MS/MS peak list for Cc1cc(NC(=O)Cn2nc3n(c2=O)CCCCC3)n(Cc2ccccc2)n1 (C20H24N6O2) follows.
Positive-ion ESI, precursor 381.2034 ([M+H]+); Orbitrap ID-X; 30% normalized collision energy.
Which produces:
# DOMINANT, > 30 %
166.0973 [C8H12N3O+]
# INTERMEDIATE, 5–30 %
91.0539 [C7H7+],188.1181 [C11H14N3+],200.1182 [C12H14N3+],381.2035 [C20H25N6O2+]
# MINOR, ≤ 5 %
113.1070,194.0923 [C9H12N3O2+],269.1034
